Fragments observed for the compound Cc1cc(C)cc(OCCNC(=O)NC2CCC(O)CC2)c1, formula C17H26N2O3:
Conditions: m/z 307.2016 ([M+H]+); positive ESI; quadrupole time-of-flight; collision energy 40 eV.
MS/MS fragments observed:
79.0545 6 / 81.0701 21 / 87.0557 100 / 95.0849 2 / 105.0700 3 / 108.0577 4 / 123.0810 75 / 149.0962 4 / 166.1234 4 / 185.1290 21
CCS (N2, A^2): 185.9
